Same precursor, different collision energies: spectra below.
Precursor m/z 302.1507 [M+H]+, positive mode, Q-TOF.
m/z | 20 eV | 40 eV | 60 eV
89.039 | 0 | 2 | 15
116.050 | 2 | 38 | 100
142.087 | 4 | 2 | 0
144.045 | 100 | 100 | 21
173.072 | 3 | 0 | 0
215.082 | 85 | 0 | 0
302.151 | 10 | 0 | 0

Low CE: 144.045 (C9H6NO+) most intense. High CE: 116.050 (C8H6N+) most intense.
Question: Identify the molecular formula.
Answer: C16H19N3O3
Question: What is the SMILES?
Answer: O=C(NCCC(=O)N1CCOCC1)c1cccc2[nH]ccc12
